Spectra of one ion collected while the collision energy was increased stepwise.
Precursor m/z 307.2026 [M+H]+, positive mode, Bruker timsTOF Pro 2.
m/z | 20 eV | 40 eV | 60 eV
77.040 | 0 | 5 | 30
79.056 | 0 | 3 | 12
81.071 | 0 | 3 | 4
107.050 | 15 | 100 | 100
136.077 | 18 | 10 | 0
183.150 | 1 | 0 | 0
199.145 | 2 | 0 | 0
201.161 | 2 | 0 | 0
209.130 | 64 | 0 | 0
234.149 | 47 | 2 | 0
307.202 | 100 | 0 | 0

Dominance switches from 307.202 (C17H27N2O3+) to 107.050 (C7H7O+) across the collision energy range.
Formula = C17H26N2O3
Smiles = CN(C)C(=O)CN(Cc1cccc(O)c1)C1CCC(O)CC1
